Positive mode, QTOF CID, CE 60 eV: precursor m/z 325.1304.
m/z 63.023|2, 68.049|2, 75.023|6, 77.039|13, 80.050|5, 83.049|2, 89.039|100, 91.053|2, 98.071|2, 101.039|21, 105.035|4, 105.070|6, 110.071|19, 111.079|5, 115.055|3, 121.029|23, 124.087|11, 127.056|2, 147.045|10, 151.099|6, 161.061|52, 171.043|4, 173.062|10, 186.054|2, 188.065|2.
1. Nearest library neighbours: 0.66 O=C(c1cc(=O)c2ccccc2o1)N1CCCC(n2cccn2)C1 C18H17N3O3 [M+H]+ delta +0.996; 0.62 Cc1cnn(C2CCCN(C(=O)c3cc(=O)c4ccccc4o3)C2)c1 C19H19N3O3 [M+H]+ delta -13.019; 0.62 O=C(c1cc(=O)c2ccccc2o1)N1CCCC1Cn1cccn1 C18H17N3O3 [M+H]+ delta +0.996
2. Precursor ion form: [M+H]+
3. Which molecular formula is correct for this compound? C17H16N4O3
4. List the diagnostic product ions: 77.039 = phenyl
5. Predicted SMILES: CCc1nnc2n1CCN(C(=O)c1cc(=O)c3ccccc3o1)C2
6. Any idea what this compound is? 2-{3-ethyl-5H,6H,7H,8H-[1,2,4]triazolo[4,3-a]pyrazine-7-carbonyl}-4H-chromen-4-one
